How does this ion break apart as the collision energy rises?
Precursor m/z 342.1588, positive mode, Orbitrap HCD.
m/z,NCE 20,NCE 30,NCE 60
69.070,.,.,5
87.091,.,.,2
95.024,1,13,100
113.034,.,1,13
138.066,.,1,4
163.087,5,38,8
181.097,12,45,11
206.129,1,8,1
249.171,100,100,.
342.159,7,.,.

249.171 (C13H21N4O+) dominates at low energy and 95.024 (C4H3N2O+) at high energy.
How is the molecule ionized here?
[M+H]+
Annotate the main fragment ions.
249.171 C13H21N4O+, 163.087 C9H11N2O+, 95.024 C4H3N2O+
Formula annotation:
C14H23N5O3S
In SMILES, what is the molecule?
CNS(=O)(=O)N1CCN(C(=O)c2ccn(C3CCCC3)n2)CC1
